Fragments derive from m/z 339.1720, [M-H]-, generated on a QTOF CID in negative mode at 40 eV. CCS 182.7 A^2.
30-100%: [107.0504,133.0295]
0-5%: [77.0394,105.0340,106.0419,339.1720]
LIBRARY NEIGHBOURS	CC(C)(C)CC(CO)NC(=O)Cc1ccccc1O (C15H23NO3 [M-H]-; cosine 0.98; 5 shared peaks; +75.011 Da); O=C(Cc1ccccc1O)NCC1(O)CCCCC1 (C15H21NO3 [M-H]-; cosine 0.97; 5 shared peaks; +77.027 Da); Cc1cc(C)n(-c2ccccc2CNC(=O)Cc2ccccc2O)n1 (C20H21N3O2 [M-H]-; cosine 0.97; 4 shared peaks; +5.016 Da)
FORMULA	C20H24N2O3
FRAGMENTS	133.0295 C8H5O2-, 107.0504 C7H7O-
SMILES	O=C(Cc1ccccc1O)NCC1CN(Cc2ccccc2)CCO1
